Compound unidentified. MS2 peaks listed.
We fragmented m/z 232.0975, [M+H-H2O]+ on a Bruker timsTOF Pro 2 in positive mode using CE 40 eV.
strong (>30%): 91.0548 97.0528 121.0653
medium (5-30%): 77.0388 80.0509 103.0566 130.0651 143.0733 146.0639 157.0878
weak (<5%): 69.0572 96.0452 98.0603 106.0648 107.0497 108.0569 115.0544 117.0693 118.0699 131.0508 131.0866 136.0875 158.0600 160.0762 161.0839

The [M+H-H2O]+ assignment implies a neutral mass of 232.0975 + 17.0033 = 249.1008 Da.
We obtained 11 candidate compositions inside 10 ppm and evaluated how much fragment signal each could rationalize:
C10H16FNO5 -1.9 ppm, 89%
C13H15NO4 +2.7 ppm, 94%
C8H16ClN5O2 +6.2 ppm, 86%
C7H16N5O3P +6.9 ppm, 94%
C11H12FN5O -7.2 ppm, 49%
Rather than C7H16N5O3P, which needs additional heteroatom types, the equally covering C13H15NO4 is selected (+2.7 ppm, RDBE 7).
Observed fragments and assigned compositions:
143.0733 C10H9N+, loss of C3H5O3
130.0651 C9H8N+, loss of C4H6O3
121.0653 C8H9O+, loss of C5H5NO2
97.0528 C5H7NO+, loss of C8H7O2
91.0548 C7H7+, loss of C6H7NO3
80.0509 C5H6N+, loss of C8H8O3
77.0388 C6H5+, loss of C7H9NO3; phenyl
Best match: Cc1ccccc1OCC(=O)NC1(C(=O)O)CC1 [C13H15NO4]
